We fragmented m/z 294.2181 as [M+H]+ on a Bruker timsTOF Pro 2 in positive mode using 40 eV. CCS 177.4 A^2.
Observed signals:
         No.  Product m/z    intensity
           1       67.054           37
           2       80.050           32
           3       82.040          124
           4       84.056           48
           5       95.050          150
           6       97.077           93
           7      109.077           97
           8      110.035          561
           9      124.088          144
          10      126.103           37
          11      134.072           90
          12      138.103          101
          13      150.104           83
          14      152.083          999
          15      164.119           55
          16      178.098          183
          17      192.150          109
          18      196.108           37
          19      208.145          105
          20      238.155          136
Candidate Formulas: C16H27N3O2 (+1.7 ppm), C13H28FN3O3 (-2.2 ppm), C14H32NO3P (-3.9 ppm), C9H24FN9O (+7.0 ppm), C13H31N3O2S (-9.8 ppm); 8 CHNOPSFCl formulas within 10 ppm
Formula: C16H27N3O2
Fragments: 238.155 C12H20N3O2+, 208.145 C11H18N3O+, 192.150 C11H18N3+, 178.098 C9H12N3O+, 152.083 C7H10N3O+, 138.103 C7H12N3+, 124.088 C6H10N3+, 95.050 C6H7O+
Neutral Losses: C4H8 (butene) to 238.155
Smiles: c1(NC(=O)C(O)C2CCC2)cnn(CC(C)C)c1C(C)C
